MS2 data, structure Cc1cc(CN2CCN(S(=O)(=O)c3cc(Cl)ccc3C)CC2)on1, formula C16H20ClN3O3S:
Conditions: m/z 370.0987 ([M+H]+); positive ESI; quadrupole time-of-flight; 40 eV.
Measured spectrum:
**+++ (over 30%)** 97.0766 [C5H9N2+],287.0619 [C12H16ClN2O2S+]
**++ (5 to 30%)** 83.0612 [C4H7N2+],85.0768 [C4H9N2+],96.0450 [C5H6NO+],98.0603 [C5H8NO+],125.0713 [C6H9N2O+],126.0791 [C6H10N2O+],139.0871 [C7H11N2O+]
**+ (up to 5%)** 111.0562 [C5H7N2O+],125.0155 [C7H6Cl+],152.0952
